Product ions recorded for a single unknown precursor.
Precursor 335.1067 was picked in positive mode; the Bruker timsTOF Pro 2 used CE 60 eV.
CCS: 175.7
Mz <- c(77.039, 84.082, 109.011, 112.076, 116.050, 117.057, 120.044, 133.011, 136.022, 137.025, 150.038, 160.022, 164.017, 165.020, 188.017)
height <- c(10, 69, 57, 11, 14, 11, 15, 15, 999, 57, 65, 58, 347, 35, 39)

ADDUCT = [M+H]+
FORMULA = C16H18N2O4S
SMILES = CC1(C(=O)O)CCN(C(=O)CC2Sc3ccccc3NC2=O)C1
NAME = 3-methyl-1-[2-(3-oxo-3,4-dihydro-2H-1,4-benzothiazin-2-yl)acetyl]pyrrolidine-3-carboxylic acid
